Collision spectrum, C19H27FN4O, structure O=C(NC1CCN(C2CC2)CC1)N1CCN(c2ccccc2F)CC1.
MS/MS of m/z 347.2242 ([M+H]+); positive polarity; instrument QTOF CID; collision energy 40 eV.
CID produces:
167.119(1.00) [C9H15N2O+], 124.113(0.45) [C8H14N+], 181.114(0.14) [C10H14FN2+], 138.072(0.09) [C8H9FN+], 122.097(0.08), 96.081(0.04) [C6H10N+], 207.094(0.03) [C11H12FN2O+]
